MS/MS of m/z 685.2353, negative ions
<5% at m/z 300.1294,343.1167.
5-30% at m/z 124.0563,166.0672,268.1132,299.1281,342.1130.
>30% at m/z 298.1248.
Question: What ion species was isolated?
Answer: [2M-H]-
Question: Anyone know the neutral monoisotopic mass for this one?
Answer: 343.1220
Question: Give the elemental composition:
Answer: C19H18FNO4
Question: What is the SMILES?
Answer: c1cc(CC(=O)O)c(F)cc1NC(=O)CC1OCCc2ccccc21
Question: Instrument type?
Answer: Bruker timsTOF Pro 2
Question: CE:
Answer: 40 eV
Question: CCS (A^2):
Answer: 261.5
